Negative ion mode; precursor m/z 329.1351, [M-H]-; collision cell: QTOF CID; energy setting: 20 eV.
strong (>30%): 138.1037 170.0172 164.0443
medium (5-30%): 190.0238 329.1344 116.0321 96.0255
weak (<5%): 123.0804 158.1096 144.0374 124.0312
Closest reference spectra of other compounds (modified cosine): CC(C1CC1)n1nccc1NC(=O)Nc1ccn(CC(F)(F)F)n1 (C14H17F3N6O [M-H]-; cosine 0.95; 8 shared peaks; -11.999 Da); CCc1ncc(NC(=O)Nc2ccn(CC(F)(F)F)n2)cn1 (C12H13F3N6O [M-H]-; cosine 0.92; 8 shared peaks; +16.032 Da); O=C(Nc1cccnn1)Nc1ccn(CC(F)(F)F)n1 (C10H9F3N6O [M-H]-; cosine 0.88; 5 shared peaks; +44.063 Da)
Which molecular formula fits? C13H17F3N6O
Best-matching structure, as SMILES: CCCc1cc(NC(=O)Nc2ccn(CC(F)(F)F)n2)n(C)n1
